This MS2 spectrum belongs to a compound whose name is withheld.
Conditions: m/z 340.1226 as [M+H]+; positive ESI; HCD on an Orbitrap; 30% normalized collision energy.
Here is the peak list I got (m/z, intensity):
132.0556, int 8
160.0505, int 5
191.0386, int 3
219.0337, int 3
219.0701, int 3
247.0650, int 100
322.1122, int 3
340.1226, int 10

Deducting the [M+H]+ adduct from the precursor gives 340.1226 - 1.0073 = 339.1153 Da.
Searched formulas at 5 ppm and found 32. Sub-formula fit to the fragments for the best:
C17H17N5OS -0.2 ppm, 100%
C11H16F3N5O4 -0.3 ppm, 90%
C16H19ClFN3O2 +1.0 ppm, 100%
C14H18FN5O2S -3.5 ppm, 98%
Result: C17H17N5OS (-0.2 ppm, RDBE 12). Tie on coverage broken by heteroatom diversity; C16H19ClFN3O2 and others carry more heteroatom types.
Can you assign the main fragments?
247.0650 C11H11N4OS+, loss of C6H7N
219.0337 C9H7N4OS+, loss of C8H11N
191.0386 C8H7N4S+, loss of C9H11NO
Cleaved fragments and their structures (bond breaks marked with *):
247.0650 *C(=O)CSc1nnc(-c2cccnc2)n1CC
219.0337 *C(=O)CSc1nnc(-c2cccnc2)n1*
Identified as CCn1c(SCC(=O)Nc2ccccc2)nnc1-c1cccnc1 (molecular formula C17H17N5OS).
